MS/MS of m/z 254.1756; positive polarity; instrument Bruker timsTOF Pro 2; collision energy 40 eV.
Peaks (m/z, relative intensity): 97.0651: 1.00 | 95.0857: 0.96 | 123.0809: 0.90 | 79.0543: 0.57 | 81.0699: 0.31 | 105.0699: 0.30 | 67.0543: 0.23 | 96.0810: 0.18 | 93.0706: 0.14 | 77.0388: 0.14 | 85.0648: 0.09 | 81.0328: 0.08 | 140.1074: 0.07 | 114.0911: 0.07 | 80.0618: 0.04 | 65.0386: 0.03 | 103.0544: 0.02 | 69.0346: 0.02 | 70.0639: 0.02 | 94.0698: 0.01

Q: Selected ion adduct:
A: [M+H]+
Q: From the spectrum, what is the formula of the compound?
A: C14H23NO3
Q: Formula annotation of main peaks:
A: 123.0809 C8H11O+; 97.0651 C6H9O+; 95.0857 C7H11+; 81.0699 C6H9+; 79.0543 C6H7+
Q: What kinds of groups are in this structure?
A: amide; alcohol
Q: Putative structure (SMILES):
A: CC1OCCC1(O)CNC(=O)C1CC12CCCC2
